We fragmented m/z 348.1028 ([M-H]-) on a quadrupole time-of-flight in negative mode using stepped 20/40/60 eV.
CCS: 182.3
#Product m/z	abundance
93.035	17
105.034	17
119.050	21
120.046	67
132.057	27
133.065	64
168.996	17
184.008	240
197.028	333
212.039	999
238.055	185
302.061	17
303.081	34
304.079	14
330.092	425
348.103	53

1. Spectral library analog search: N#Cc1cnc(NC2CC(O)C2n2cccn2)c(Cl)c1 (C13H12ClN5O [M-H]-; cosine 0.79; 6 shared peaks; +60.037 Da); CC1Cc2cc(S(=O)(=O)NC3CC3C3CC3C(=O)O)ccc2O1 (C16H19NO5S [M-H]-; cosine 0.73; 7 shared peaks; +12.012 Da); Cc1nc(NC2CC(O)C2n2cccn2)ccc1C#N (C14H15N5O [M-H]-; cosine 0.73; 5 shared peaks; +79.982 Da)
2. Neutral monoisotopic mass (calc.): 349.1096
3. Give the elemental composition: C16H19N3O4S
4. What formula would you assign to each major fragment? 330.092 C16H16N3O3S-; 212.039 C9H10NO3S-; 197.028 C9H9O3S-
5. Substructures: alcohol, sulfonamide, benzene ring, pyrazole
6. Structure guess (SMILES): O=S(=O)(NC1CC(O)C1n1cccn1)c1ccc2c(c1)CCCO2
